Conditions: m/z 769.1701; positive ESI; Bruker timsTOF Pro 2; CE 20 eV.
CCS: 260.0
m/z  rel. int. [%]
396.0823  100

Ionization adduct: [2M+Na]+
Formula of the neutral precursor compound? C15H15ClF3N5O
Molecular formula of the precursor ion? C30H30Cl2F6N10NaO2+
